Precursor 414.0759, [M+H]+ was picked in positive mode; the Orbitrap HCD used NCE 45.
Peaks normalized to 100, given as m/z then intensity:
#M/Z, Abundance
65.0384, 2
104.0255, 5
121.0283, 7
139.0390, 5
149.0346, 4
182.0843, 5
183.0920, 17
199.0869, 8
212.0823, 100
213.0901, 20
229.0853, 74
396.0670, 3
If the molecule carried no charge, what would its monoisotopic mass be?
413.0682
What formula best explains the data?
C19H15N3O6S
Q: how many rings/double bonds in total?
14
Structural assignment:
n1cccc(-c2cc(NS(=O)(=O)c3cccc(C(=O)O)c3)c([N+](=O)[O-])cc2C)c1
What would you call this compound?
Alofanib
